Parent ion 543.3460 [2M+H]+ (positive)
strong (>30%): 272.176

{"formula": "C16H21N3O", "rdbe": "8", "instrument": "Bruker timsTOF Pro 2", "collision_energy": "20 eV", "ccs": "247.2"}
